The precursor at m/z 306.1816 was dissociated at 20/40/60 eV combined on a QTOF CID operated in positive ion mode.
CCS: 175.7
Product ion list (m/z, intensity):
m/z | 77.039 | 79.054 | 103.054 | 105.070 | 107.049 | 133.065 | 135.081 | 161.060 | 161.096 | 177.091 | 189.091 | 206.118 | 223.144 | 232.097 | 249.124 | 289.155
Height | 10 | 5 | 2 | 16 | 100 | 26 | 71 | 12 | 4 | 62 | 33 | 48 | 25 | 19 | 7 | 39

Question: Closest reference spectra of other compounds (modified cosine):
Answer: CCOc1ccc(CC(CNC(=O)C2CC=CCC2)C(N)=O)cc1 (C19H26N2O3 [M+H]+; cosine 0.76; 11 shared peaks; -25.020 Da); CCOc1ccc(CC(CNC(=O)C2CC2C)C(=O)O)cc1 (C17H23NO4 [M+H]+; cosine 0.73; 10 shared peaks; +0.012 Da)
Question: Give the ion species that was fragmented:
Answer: [M+H]+
Question: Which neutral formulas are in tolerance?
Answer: C16H23N3O3 (+1.3 ppm), C13H24FN3O4 (-2.5 ppm), C11H24ClN7O (+4.1 ppm), C14H20FN7 (-6.9 ppm), C13H27N3O3S (-9.8 ppm); 15 CHNOPSFCl formulas within 10 ppm
Question: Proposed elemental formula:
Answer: C16H23N3O3
Question: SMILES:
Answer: CCOc1ccc(CC(CNC(=O)NC2CC2)C(N)=O)cc1
